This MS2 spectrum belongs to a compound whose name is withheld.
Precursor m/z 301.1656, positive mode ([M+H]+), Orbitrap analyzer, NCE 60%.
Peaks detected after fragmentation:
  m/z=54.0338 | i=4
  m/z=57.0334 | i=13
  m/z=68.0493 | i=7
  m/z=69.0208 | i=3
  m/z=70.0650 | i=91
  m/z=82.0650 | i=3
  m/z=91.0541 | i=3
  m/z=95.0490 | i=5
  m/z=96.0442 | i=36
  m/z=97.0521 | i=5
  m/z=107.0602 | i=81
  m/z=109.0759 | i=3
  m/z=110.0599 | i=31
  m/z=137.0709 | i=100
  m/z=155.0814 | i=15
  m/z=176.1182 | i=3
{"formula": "C16H20N4O2", "groups": "tertiary amine, pyridine, pyrrolidine, pyrazole", "smiles": "c1cncc(OC2CCN(Cc3n[nH]c4c3COCC4)C2)c1"}
